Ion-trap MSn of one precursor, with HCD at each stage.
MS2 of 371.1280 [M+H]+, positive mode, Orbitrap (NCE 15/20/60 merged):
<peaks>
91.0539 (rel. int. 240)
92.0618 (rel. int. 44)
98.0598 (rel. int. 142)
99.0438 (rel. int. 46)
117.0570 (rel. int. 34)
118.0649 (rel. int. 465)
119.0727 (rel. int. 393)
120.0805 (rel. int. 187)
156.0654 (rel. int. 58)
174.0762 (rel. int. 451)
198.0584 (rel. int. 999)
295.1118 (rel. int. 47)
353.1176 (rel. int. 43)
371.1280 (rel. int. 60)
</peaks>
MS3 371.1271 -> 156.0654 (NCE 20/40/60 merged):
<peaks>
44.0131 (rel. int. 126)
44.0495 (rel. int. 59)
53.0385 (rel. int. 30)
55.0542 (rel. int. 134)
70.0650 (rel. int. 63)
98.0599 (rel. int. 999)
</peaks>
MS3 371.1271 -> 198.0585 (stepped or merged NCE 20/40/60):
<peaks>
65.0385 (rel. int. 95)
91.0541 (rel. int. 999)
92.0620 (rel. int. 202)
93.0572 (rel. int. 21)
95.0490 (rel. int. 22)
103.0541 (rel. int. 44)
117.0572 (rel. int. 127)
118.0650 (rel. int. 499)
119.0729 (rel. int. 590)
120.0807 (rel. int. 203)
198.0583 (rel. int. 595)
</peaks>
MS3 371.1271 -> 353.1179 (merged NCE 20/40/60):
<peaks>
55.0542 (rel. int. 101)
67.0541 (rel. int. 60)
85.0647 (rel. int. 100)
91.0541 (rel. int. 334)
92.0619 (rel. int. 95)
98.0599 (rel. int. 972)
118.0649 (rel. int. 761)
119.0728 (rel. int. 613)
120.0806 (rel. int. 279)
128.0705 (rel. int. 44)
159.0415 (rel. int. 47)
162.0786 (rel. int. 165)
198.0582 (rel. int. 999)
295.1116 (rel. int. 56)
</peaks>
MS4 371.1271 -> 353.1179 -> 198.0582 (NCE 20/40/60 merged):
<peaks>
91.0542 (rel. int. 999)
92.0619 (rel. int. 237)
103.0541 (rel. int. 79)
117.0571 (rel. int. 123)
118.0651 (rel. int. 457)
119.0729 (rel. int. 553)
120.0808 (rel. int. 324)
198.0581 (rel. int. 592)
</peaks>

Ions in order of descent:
C16H23N2O6S+ -(C9H13NO3S)-> C7H10NO3+
C16H23N2O6S+ -(C7H11NO4)-> C9H12NO2S+
C16H23N2O6S+ -(H2O)-> C16H21N2O5S+ -(C7H9NO3)-> C9H12NO2S+
Question: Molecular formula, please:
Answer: C16H22N2O6S
Question: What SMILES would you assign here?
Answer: C1COCCC1(C(=O)O)C(=O)NC(C)c1cccc(NS(C)(=O)=O)c1
